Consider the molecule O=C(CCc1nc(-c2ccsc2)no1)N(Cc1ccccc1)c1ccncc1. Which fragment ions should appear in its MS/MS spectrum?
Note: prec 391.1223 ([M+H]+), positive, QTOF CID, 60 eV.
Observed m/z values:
# M/Z|norm. int.
185.108|0.06
136.022|0.02
91.055|1.00
